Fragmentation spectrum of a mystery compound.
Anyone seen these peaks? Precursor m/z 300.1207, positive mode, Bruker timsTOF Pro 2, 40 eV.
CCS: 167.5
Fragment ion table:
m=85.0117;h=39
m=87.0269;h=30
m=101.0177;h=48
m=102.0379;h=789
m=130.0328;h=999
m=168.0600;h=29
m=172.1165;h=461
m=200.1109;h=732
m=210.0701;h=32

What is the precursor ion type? [M+H]+
Formula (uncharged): C13H21N3OS2
Q: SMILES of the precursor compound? Cc1nnc(SC2CCCN(CC(C)(C)C)C2=O)s1
